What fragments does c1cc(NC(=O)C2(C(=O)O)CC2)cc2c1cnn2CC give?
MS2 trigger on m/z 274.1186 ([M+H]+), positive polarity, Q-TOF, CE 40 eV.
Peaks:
188.083[100],160.051[58],162.103[26],134.072[15],228.078[14],133.064[13],132.055[9],210.067[7]
